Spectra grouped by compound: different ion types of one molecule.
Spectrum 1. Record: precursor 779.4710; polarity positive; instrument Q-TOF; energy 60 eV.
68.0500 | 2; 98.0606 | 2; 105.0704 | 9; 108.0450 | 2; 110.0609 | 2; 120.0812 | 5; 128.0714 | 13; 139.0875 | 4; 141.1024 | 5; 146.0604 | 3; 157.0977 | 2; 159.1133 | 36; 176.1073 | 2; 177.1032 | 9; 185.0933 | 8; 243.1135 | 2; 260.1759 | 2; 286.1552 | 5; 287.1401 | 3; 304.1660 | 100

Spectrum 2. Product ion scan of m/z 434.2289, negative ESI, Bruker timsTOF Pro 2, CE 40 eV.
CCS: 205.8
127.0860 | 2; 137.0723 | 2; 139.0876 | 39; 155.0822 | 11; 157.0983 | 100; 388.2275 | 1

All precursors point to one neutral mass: 389.2319 from 779.4710 as [2M+H]+; 389.2307 from 434.2289 as [M+HCOO]-.
Provide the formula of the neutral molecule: C21H31N3O4. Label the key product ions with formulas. from the [2M+H]+ precursor, 304.1660 C16H22N3O3+, 177.1032 C10H13N2O+, 159.1133 C7H15N2O2+, 128.0714 C6H10NO2+, 105.0704 C8H9+. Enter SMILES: CNC(=O)CC1CN(C(=O)NCc2cccc(COC3CCCC3)c2)CC1O.
